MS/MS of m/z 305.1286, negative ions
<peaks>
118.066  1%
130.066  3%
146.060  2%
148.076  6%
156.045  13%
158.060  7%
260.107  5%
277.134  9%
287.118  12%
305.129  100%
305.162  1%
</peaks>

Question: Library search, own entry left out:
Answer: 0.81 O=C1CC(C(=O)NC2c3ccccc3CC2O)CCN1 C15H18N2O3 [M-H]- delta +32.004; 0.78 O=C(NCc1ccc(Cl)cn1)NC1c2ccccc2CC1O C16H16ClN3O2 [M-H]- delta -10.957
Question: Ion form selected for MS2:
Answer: [M-H]-
Question: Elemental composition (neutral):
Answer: C19H18N2O2
Question: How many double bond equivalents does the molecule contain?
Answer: 12
Question: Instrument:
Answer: Orbitrap ID-X
Question: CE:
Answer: NCE 20
